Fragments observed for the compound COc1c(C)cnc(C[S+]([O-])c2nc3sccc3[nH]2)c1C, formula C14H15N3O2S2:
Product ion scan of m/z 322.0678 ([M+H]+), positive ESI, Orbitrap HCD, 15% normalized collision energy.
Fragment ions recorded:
Big peaks (over 30%) | 151.0991 [C9H13NO+]	168.1020	198.0583 [C9H12NO2S+]
Mid-size peaks (5 to 30%) | 322.0678 [C14H16N3O2S2+]
Small peaks (up to 5%) | 136.0758 [C8H10NO+]
